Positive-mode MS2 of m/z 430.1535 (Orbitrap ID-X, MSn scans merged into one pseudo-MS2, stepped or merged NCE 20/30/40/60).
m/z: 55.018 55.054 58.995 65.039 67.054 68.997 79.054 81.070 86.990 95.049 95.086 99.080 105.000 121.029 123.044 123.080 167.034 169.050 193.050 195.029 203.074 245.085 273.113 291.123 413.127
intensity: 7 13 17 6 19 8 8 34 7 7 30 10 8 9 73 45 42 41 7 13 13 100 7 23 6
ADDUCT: [M+NH4]+
FORMULA: C19H24O8S
RDBE: 8
CLASS: Phenylpropanoids and polyketides > Macrolides and analogues
NP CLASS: Polyketides; Macrolides; Zearalenones
NAME: Sumalarin C
SMILES: CC1CCCC(SCC(O)C(=O)O)CC(=O)c2c(O)cc(O)cc2CC(=O)O1
REPORTED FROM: Penicillium sumatraense
